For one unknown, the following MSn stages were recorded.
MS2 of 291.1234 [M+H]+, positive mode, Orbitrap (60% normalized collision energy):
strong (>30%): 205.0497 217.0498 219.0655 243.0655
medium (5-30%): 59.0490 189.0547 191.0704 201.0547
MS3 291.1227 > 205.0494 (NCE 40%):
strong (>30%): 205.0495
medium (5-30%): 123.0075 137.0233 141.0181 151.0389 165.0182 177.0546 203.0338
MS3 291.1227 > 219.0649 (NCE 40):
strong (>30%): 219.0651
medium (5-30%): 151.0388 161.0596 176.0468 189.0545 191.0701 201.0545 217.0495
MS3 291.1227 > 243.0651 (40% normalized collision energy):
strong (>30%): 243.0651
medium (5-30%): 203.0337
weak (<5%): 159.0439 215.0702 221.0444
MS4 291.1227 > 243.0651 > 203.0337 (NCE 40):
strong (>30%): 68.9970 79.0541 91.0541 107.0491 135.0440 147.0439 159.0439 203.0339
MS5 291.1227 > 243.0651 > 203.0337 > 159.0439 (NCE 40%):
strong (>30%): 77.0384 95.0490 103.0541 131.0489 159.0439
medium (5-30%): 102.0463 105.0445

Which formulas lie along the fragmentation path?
C16H19O5+ -(C5H10O)-> C11H9O4+
C16H19O5+ -(C4H8O)-> C12H11O4+
C16H19O5+ -(C2H8O)-> C14H11O4+ -(C3H4)-> C11H7O4+ -(CO2)-> C10H7O2+
What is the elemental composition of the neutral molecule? C16H18O5
Chemical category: Benzopyrans
npclassifier: Polyketides > Chromanes
Predicted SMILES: COc1c2c(cc3oc(C)cc(=O)c13)OC(C(C)(C)O)C2
Q: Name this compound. 5-O-Methylvisamminol
